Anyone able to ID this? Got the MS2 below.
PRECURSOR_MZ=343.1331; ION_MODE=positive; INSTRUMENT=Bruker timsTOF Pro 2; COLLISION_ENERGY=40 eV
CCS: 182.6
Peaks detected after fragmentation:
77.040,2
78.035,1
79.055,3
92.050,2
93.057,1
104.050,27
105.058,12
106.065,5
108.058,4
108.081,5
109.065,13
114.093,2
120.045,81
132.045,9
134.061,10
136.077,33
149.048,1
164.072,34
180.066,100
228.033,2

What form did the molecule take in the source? [M+H]+
Molecular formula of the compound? C15H22N2O5S
Report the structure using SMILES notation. COC(=O)CNc1ccc(S(=O)(=O)N2CC(C)OC(C)C2)cc1
